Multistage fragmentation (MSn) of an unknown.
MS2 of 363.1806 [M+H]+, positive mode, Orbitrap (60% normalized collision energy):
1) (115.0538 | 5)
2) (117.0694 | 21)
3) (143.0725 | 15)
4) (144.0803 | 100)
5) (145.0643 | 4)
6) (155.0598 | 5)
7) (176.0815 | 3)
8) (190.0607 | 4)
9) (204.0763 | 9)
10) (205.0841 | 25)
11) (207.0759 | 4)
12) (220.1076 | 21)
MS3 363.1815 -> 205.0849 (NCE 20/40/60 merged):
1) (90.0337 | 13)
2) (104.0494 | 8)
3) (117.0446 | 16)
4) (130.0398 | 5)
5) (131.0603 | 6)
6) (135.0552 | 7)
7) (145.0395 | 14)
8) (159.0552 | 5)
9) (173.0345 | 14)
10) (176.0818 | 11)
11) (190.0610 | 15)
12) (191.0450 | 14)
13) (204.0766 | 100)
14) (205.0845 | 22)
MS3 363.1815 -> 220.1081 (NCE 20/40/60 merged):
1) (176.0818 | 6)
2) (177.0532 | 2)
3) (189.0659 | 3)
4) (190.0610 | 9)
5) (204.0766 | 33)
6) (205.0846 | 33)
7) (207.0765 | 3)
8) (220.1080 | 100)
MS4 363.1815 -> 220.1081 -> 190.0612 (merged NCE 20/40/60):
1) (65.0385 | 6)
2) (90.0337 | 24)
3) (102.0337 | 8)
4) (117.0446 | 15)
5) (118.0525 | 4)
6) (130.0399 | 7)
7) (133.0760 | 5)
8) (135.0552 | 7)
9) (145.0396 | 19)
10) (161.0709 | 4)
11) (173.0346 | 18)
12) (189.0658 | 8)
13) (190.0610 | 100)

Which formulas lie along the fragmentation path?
C21H23N4O2+ -(C11H12N)-> C10H11N3O2+
C21H23N4O2+ -(C10H9N)-> C11H14N3O2+ -(C2H6)-> C9H8N3O2+
FORMULA: C21H22N4O2
CLASS: Indoles and derivatives / Indoles
SMILES: Cc1noc2nc(C(C)C)cc(C(=O)NCCc3c[nH]c4ccccc34)c12
